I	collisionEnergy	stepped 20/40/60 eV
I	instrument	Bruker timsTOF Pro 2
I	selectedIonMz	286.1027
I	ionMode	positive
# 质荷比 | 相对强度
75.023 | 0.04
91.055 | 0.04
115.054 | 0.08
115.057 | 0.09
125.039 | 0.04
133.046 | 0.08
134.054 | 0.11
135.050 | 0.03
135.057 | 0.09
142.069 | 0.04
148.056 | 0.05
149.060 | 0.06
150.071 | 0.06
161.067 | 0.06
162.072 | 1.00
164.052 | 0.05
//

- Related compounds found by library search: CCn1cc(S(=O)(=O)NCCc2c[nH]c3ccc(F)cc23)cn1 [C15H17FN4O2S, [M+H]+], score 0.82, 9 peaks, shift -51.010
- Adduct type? [M+H]+
- Which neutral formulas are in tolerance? C12H16FN3O2S (+2.4 ppm), C10H18F2NO4P (+4.5 ppm), C12H19N3OS2 (-5.4 ppm), C12H11N7O2 (-7.0 ppm); 28 CHNOPSFCl formulas within 10 ppm
- What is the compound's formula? C12H16FN3O2S
- Deduced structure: CN(C)S(=O)(=O)NCCc1c[nH]c2cc(F)ccc12
